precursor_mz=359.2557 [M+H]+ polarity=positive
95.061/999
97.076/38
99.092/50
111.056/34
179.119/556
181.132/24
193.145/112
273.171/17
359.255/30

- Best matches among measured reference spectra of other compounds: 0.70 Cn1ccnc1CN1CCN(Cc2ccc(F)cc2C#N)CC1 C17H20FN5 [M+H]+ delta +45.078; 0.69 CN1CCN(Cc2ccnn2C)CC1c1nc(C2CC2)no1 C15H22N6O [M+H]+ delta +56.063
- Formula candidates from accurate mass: C19H30N6O (+0.9 ppm), C18H34F4O2 (-3.0 ppm), C18H35ClN4O (-4.2 ppm); 19 CHNOPSFCl formulas within 10 ppm
- What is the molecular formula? C19H30N6O
- 2D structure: Cn1cc(CN2CCN(CC3CCCOC3c3nccn3C)CC2)cn1
- Instrument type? Bruker timsTOF Pro 2
- Energy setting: 40 eV
- Collision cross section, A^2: 189.5
